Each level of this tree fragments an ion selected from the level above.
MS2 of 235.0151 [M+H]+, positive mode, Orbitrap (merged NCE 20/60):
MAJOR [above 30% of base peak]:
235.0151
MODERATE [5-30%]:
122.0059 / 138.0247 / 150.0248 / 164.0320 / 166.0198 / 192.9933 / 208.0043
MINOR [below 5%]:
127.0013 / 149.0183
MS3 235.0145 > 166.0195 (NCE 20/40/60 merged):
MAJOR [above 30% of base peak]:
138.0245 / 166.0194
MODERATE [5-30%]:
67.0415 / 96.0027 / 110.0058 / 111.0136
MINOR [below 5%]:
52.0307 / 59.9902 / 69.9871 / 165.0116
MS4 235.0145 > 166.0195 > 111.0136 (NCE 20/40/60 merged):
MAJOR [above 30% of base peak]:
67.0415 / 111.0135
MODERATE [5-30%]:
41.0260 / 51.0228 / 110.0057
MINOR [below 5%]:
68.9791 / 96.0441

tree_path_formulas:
C8H6F3N2OS+ -(CF3)-> C7H6N2OS+ -(C2HNO)-> C5H5NS+
1. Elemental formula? C8H5F3N2OS
2. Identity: riluzole
3. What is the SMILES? c1cc(OC(F)(F)F)cc2sc(N)nc12
